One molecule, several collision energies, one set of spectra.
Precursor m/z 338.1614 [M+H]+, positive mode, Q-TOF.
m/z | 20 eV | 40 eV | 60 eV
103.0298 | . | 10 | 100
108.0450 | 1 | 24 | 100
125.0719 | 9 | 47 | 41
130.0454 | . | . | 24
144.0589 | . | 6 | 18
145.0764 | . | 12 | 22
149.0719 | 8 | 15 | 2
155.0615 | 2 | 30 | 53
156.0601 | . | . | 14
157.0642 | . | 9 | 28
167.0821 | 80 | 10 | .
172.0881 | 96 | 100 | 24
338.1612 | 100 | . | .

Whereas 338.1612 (C18H20N5O2+) is the most intense fragment under gentle conditions, 108.0450 (C6H6NO+) prevails under harsh ones.
- Key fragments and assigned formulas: 172.0881 C10H10N3+; 167.0821 C8H11N2O2+; 155.0615 C10H7N2+; 149.0719 C8H9N2O+; 145.0764 C9H9N2+; 144.0589 C10H8O+; 125.0719 C6H9N2O+; 108.0450 C6H6NO+
- State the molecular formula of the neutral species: C18H19N5O2
- Annotated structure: CC(=O)NCc1cc(OC2CCN(c3ncccc3C#N)C2)ccn1
